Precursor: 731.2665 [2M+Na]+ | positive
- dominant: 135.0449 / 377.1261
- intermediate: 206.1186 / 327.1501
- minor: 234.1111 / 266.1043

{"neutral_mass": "354.1380", "formula": "C20H19FN2O3", "precursor_ion": "C40H38F2N4NaO6+", "smiles": "O=C(COc1ccccc1F)N1c2ccccc2NC(=O)C12CCCC2", "name": "1'-[2-(2-fluorophenoxy)acetyl]-3',4'-dihydro-1'H-spiro[cyclopentane-1,2'-quinoxalin]-3'-one", "instrument": "Bruker timsTOF Pro 2", "collision_energy": "60 eV", "ccs": "255.2"}
